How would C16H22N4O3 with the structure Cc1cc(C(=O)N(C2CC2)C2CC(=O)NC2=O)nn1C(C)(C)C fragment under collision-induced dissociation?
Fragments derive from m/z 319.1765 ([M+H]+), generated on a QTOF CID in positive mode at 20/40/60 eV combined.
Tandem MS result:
109.0405 (I=100); 263.1142 (I=12); 165.1032 (I=10)
Collision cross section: 178.2
